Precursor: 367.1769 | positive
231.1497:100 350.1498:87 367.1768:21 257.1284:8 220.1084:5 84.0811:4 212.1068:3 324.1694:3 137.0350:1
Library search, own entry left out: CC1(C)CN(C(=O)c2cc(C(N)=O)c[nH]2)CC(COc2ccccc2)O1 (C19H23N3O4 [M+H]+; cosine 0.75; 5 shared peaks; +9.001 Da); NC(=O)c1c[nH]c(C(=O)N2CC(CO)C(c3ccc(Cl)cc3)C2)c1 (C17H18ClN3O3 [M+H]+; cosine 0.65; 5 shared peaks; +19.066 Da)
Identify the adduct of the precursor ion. [M+H]+
Best-fit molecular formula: C20H22N4O3
Parent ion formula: C20H23N4O3+
What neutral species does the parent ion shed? H3N (ammonia) to 350.1498
Enter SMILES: COc1ccc2[nH]cc(C3CCN(C(=O)c4cc(C(N)=O)c[nH]4)CC3)c2c1
Annotated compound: 5-[4-(5-methoxy-1H-indol-3-yl)piperidine-1-carbonyl]-1H-pyrrole-3-carboxamide
Which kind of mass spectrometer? Bruker timsTOF Pro 2
Which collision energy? 20 eV
Collision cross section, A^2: 183.1
